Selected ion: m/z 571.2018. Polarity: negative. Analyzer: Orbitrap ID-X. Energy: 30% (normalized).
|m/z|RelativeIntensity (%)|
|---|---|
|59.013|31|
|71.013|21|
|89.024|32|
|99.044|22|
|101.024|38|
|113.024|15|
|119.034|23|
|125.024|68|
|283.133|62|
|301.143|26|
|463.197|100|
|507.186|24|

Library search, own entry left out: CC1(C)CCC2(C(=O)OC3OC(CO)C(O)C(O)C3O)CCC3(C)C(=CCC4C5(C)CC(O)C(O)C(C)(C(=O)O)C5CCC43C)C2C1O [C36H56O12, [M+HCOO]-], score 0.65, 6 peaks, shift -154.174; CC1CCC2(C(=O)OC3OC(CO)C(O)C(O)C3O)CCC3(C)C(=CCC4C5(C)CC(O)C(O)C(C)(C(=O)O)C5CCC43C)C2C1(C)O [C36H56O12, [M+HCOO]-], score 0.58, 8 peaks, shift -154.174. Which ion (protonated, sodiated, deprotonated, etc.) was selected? [M-H]-. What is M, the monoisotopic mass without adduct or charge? 572.2105. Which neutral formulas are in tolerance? C16H33F5N10O3S2 (-1.4 ppm), C32H33F4O3P (-2.2 ppm), C26H36O14 (-2.5 ppm); 318 CHNOPSFCl formulas within 5 ppm. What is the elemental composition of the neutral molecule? C26H36O14. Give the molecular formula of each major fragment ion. 463.197 C24H31O9-; 283.133 C18H19O3-; 125.024 C6H5O3-. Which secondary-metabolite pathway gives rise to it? Terpenoids / Triterpenoids. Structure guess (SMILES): C=C1C(O)C2(O)OCC34C(CC5C(C)=CC(OC6OC(CO)C(O)C(O)C6O)C(O)C5(C)C23)OC(=O)C(O)C14O. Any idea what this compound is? Eurycomanol 2-O-. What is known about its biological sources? Eurycoma longifolia.
